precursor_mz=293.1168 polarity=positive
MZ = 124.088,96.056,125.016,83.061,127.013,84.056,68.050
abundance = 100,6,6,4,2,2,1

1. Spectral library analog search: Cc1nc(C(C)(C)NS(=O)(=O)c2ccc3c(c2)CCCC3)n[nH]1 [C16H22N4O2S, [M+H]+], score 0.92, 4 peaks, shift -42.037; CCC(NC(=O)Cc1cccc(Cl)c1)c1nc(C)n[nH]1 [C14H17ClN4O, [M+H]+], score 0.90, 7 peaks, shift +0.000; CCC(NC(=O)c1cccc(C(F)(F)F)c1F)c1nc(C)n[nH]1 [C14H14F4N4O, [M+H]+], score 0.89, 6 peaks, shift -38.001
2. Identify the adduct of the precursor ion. [M+H]+
3. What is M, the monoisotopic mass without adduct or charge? 292.1091
4. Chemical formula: C14H17ClN4O
5. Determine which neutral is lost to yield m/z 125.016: C7H12N4O
6. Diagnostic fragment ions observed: 125.016 = chlorobenzyl
7. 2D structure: c1(C(C)(C)NC(=O)Cc2ccc(Cl)cc2)n[nH]c(C)n1
8. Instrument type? Bruker timsTOF Pro 2
9. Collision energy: 40 eV
10. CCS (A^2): 171.1
